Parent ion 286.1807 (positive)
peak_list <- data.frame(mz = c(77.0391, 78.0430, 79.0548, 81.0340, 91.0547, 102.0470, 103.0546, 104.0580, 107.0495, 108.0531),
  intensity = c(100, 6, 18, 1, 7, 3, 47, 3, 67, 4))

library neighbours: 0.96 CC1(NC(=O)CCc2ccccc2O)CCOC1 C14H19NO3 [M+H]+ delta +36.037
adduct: [M+H]+
formula: C18H23NO2
fragments: 107.0495 C7H7O+, 103.0546 C8H7+, 91.0547 C7H7+, 79.0548 C6H7+, 77.0391 C6H5+
diagnostic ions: 91.0547 = benzyl/tropylium, 77.0391 = phenyl
smiles: CC(C)Oc1cccc(CNC(CO)c2ccccc2)c1
instrument: Bruker timsTOF Pro 2
collision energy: 60 eV
ccs: 176.3
